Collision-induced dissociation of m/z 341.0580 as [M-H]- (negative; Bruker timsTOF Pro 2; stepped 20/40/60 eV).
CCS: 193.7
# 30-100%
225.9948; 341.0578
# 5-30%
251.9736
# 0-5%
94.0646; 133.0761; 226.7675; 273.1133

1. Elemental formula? C14H16Cl2N4O2
2. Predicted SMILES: CC(CO)N(C)C(=O)Nc1ccn(-c2ccc(Cl)cc2Cl)n1
